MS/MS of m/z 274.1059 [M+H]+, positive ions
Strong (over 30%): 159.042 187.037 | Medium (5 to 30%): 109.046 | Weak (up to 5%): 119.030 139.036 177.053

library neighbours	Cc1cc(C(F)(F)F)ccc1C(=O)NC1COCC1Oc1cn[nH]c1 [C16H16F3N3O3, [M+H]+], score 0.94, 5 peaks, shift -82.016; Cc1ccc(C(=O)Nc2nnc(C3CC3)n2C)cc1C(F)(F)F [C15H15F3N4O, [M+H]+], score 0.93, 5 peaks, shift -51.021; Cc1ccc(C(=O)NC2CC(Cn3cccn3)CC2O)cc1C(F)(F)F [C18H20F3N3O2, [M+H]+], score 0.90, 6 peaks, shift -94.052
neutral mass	273.0977
formula	C13H14F3NO2
precursor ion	C13H15F3NO2+
fragments	187.037 C9H6F3O+, 159.042 C8H6F3+
groups	amide, alcohol, benzene ring, trifluoromethyl
smiles	Cc1ccc(C(=O)NC2CC(O)C2)cc1C(F)(F)F
instrument	Bruker timsTOF Pro 2
collision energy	40 eV
